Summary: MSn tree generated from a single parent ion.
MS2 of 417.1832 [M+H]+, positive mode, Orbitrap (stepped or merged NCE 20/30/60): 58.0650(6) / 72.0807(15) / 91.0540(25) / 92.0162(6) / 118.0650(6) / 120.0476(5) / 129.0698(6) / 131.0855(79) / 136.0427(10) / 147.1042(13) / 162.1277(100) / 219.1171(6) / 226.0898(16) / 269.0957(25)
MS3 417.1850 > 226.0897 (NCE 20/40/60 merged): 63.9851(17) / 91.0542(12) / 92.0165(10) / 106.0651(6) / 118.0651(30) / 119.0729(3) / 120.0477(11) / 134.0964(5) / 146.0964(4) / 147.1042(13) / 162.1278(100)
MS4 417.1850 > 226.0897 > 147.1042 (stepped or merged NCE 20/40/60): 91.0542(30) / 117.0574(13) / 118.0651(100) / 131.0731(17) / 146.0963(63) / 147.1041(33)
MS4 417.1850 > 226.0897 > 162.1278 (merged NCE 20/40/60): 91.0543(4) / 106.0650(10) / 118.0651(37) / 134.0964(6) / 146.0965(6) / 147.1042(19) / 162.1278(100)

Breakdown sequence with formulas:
C22H29N2O4S+ -(C11H13NO2)-> C11H16NO2S+ -(CH3O2S)-> C10H13N+
C22H29N2O4S+ -(C11H13NO2)-> C11H16NO2S+ -(O2S)-> C11H16N+
Formula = C22H28N2O4S
Smiles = S(=O)(=O)(c1ccc(CNC(=O)C2(O)CCc3ccccc3C2)cc1)N(CC)CC
